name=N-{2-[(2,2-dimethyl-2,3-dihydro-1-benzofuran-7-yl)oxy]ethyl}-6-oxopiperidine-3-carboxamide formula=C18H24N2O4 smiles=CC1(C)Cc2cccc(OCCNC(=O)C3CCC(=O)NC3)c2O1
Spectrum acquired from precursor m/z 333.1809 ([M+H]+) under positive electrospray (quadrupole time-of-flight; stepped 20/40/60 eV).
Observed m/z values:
98.060 [6] <C5H8NO+>
112.076 [6] <C6H10NO+>
140.071 [100] <C7H10NO2+>
149.060 [2] <C9H9O2+>
152.071 [4] <C8H10NO2+>
169.098 [29] <C8H13N2O2+>
304.156 [4] <C17H22NO4+>
333.182 [56] <C18H25N2O4+>
Ion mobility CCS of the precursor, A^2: 174.4
